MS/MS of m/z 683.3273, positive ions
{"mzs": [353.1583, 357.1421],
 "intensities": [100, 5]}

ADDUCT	[2M+Na]+
FORMULA	C17H22N4O3
PRECURSOR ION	C34H44N8NaO6+
INSTRUMENT	Bruker timsTOF Pro 2
COLLISION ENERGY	stepped 20/40/60 eV
CCS	247.9
